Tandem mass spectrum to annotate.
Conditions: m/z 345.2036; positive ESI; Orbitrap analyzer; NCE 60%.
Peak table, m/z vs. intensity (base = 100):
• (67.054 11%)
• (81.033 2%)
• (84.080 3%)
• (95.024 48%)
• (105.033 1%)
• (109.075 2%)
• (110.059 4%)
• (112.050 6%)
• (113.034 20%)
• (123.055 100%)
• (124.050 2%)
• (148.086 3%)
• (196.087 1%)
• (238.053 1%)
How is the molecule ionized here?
[M+H]+
Best-matching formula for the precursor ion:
C17H25N6O2+
MS2 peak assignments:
148.086 C8H10N3+; 123.055 C6H7N2O+; 112.050 C4H6N3O+; 110.059 C6H8NO+; 95.024 C4H3N2O+; 67.054 C5H7+
Neutral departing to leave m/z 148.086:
C9H15N3O2
Which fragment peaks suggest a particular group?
84.080 = tetrahydropyridinium (piperidine type)
Molecular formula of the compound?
C17H24N6O2
Groups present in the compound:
amide, aniline nitrogen, piperidine, pyrazole
Please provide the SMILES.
CCOc1nccnc1NC1CCN(C(=O)c2ccnn2CC)CC1
What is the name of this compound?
3-ETHOXY-N-[1-(1-ETHYL-1H-PYRAZOLE-5-CARBONYL)PIPERIDIN-4-YL]PYRAZIN-2-AMINE
